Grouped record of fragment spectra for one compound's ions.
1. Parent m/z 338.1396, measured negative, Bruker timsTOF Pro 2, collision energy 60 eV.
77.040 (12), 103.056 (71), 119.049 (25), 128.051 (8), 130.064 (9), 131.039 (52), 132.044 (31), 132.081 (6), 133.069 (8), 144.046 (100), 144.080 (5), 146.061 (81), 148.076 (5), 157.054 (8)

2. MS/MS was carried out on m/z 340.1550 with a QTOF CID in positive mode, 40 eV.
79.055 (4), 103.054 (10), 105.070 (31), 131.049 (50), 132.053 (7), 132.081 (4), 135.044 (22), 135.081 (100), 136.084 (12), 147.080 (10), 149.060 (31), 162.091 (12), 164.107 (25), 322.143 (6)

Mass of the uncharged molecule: 339.1469 from 338.1396 as [M-H]-, 339.1477 from 340.1550 as [M+H]+.
Formula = C20H21NO4
Fragments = from the [M-H]- precursor, 146.061 C9H8NO-, 144.046 C9H6NO-, 131.039 C8H5NO-, 119.049 C8H7O-, 103.056 C8H7-
Smiles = COc1ccc2c(c1)CN(C(=O)CCc1ccc(C(=O)O)cc1)CC2
